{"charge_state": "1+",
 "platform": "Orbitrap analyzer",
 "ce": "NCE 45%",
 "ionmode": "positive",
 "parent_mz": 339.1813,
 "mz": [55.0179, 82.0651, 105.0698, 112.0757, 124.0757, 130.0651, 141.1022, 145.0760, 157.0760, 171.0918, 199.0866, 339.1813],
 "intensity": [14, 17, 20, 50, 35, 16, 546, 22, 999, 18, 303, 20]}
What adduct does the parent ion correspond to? [M+H]+. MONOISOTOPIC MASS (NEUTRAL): 338.1743. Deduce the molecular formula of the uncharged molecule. C19H22N4O2. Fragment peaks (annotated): 199.0866 C12H11N2O+; 157.0760 C10H9N2+; 141.1022 C7H13N2O+; 124.0757 C7H10NO+; 112.0757 C6H10NO+. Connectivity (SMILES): O=C1CC2(CCN(C(=O)CCc3cnn(-c4ccccc4)c3)C2)CN1.
